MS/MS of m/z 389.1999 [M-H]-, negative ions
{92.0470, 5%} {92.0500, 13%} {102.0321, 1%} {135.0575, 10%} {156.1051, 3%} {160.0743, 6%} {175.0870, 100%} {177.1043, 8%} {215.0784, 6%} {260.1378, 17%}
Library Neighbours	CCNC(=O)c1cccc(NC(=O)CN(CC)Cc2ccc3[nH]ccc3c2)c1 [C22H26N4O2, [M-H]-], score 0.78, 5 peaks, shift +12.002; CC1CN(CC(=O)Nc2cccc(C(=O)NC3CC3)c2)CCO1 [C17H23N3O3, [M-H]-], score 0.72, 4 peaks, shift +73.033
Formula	C23H26N4O2
Smiles	CCN(CC(=O)Nc1cccc(C(=O)NC2CC2)c1)Cc1ccc2[nH]ccc2c1
Instrument	Bruker timsTOF Pro 2
Collision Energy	60 eV
Ccs	202.9
